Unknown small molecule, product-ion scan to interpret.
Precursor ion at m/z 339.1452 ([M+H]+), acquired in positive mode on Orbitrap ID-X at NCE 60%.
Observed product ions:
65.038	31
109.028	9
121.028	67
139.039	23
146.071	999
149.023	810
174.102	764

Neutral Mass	338.1379
Fragments	174.102 C10H12N3+; 149.023 C8H5O3+; 146.071 C8H8N3+
Formula	C18H18N4O3
Groups	amide, benzene ring, pyridine, imidazole
Smiles	CCn1c(CCNC(=O)c2ccc3c(c2)OCO3)nc2cccnc21
Name	N-(2-{3-ETHYL-3H-IMIDAZO[4,5-B]PYRIDIN-2-YL}ETHYL)-2H-1,3-BENZODIOXOLE-5-CARBOXAMIDE
